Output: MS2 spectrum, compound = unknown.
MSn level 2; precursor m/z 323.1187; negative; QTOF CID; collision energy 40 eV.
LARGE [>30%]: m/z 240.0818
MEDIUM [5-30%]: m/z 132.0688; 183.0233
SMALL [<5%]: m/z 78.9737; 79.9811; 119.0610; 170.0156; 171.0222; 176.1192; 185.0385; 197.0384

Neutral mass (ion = [M-H]-): 323.1187 + 1.0073 = 324.1260 Da.
Mass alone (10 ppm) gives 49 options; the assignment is C14H20N4O3S, error +1.1 ppm, RDBE 7.
Main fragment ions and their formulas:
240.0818 C10H14N3O2S-, loss of C4H5NO
197.0384 C8H9N2O2S-, loss of C6H10N2O
183.0233 C7H7N2O2S-, loss of C7H12N2O
170.0156 C6H6N2O2S-, loss of C8H13N2O
Annotated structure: N-cyclopropyl-4-(4-sulfamoylphenyl)piperazine-1-carboxamide (C14H20N4O3S), S(N)(=O)(=O)c1ccc(N2CCN(C(=O)NC3CC3)CC2)cc1
